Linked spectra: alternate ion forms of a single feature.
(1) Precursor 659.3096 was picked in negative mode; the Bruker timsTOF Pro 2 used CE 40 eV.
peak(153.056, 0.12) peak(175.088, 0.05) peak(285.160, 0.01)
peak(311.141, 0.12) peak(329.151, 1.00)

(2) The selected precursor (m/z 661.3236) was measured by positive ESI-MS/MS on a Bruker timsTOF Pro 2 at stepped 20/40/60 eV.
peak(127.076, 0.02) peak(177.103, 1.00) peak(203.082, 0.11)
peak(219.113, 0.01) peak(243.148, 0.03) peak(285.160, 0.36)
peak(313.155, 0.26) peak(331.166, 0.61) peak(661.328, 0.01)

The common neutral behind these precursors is 330.1584 from 659.3096 as [2M-H]-, 330.1582 from 661.3236 as [2M+H]+.
Question: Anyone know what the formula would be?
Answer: C18H22N2O4
Question: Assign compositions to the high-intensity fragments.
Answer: from the [2M+H]+ precursor, 331.166 C18H23N2O4+, 313.155 C18H21N2O3+, 285.160 C17H21N2O2+, 203.082 C11H11N2O2+, 177.103 C10H13N2O+
Question: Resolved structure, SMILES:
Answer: O=C(CC1(C(=O)O)CCCC1)Nc1cccc(N2CCCC2=O)c1
